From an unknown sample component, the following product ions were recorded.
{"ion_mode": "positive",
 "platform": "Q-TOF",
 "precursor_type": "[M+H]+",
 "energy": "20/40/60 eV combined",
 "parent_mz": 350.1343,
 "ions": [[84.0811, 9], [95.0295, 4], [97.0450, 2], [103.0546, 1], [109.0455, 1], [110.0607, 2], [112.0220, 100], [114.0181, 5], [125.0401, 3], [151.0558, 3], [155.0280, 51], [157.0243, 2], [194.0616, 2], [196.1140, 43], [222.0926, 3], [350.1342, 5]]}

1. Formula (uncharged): C17H20FN3O2S
2. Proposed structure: CC(NC(=O)N1CCC(Oc2ccc(F)cc2)CC1)c1nccs1
